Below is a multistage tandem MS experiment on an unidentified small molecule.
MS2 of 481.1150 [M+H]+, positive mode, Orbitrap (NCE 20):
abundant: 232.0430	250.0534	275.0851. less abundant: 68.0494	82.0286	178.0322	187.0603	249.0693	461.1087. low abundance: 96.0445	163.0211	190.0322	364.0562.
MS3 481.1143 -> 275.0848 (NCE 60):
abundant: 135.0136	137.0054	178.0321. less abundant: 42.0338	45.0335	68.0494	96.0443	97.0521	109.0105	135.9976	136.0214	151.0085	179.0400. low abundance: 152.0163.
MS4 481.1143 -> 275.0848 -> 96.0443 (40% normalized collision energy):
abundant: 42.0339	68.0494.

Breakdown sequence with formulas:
C21H20F3N4O4S+ -(C7H5F3N2O2)-> C14H15N2O2S+ -(C9H9NOS)-> C5H6NO+
Formula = C21H19F3N4O4S
Smiles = o1nc(C)cc1CSc1ccccc1C(=O)NCCNc1ccc(C(F)(F)F)cc1[N+](=O)[O-]
